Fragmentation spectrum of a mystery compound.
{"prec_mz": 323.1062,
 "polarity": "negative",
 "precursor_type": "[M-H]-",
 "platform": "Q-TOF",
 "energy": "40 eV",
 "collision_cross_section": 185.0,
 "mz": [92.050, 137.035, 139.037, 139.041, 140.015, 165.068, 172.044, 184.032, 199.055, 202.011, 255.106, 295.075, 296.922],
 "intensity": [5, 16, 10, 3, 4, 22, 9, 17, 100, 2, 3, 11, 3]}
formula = C15H20N2O4S
smiles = COC(=O)c1nc(NC(=O)C2C3CCCOC32)sc1C(C)C
name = methyl 2-{2-oxabicyclo[4.1.0]heptane-7-amido}-5-(propan-2-yl)-1,3-thiazole-4-carboxylate
